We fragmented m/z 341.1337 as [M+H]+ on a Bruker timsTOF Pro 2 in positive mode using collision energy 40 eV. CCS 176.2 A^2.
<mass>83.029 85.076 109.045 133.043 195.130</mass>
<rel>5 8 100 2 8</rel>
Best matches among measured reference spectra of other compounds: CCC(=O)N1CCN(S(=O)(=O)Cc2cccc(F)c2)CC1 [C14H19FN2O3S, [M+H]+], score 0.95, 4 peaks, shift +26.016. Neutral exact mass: 340.1257. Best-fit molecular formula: C16H21FN2O3S. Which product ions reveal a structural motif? 109.045 = fluorobenzyl. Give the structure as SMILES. O=C(C1CCC1)N1CCN(S(=O)(=O)Cc2cccc(F)c2)CC1.
